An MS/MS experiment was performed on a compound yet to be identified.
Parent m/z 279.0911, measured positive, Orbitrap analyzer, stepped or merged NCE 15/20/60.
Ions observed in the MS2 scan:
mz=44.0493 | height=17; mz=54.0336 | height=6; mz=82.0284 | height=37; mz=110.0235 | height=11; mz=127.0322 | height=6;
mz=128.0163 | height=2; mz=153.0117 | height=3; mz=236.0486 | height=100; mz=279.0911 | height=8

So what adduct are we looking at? [M+H]+
Note: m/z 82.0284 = C4H4NO+
Deduce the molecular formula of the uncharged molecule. C12H14N4O2S
What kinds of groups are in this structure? amide, tertiary amine, thiazole
Structural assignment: Cc1cc(C(=O)Nc2nc3c(s2)CN(C)CC3)on1
